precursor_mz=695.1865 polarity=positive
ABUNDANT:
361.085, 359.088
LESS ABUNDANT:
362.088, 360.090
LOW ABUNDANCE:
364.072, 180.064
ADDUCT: [2M+Na]+
FORMULA: C15H17ClN4O3
INSTRUMENT: Bruker timsTOF Pro 2
COLLISION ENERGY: stepped 20/40/60 eV
CCS: 265.3
